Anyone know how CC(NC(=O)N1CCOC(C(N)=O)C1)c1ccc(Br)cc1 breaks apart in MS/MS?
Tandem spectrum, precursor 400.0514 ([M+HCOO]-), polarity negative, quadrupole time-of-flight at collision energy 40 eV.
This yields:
mz: 72.010 i: 4, mz: 74.025 i: 10, mz: 86.025 i: 8, mz: 111.055 i: 13, mz: 129.067 i: 100
Ion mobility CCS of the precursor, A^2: 185.4
